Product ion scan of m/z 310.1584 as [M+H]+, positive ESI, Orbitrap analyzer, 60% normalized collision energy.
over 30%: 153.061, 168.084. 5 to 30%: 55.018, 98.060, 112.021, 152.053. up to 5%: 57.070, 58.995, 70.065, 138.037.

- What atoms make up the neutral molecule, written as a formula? C15H23N3O2S
- Fingerprint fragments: 57.070 = butyl cation
- Sum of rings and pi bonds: 6
- Top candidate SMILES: CC(NC(=O)C1CCCC(=O)N1)c1nc(C(C)(C)C)cs1
